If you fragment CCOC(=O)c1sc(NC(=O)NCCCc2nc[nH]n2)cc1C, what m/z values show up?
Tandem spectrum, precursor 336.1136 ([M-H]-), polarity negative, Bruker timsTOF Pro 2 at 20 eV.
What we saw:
* 125.0832 ... 15
* 138.0013 ... 25
* 151.0619 ... 100
* 184.0435 ... 45
CCS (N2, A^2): 194.3
